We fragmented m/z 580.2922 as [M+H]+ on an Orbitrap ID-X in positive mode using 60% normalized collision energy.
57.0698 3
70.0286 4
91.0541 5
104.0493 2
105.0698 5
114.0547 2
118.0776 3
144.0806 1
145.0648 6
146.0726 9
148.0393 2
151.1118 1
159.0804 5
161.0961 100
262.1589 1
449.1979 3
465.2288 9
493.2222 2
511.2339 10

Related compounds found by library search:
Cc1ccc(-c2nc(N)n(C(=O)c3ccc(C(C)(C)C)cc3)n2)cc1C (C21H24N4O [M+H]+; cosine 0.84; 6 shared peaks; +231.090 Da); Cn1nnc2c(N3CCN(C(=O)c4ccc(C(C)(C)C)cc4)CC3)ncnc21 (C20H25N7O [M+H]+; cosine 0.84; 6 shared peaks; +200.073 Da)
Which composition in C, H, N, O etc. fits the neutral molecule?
C34H37N5O4
Which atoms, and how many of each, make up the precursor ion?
C34H38N5O4+
SMILES:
Cc1c(NC(=O)c2ccc(C(C)(C)C)cc2)cccc1-c1cn(C)c(=O)c(Nc2ccc(C(=O)N3CCOCC3)cc2)n1
